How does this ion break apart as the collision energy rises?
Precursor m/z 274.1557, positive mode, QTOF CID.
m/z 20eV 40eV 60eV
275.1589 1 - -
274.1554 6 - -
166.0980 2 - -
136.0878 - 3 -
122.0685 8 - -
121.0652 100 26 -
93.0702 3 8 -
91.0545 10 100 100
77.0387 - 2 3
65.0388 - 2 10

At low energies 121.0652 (C8H9O+) dominates the spectrum; 91.0545 (C7H7+) does so at high energies.
Adduct	[M+H]+
Formula	C15H19N3O2
Smiles	n1ccc(C)nc1N(CCO)Cc1ccccc1OC
